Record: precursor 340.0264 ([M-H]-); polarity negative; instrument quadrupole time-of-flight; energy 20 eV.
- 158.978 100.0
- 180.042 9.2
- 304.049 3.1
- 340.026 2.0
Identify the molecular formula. C14H13Cl2N3O3
What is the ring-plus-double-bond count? 9
In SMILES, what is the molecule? COC(=O)Cn1cc(NC(=O)Cc2cccc(Cl)c2Cl)cn1
